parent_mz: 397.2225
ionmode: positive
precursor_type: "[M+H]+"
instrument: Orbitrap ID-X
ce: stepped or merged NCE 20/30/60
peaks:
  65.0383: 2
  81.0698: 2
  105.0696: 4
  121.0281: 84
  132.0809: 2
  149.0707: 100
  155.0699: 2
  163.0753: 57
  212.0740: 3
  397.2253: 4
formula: C22H28N4O3
groups: amide; benzene ring; piperazine; pyrazole
smiles: CC(C)Oc1ccc(C(=O)N2CCN(C(=O)c3cnn4c3CCCC4)CC2)cc1
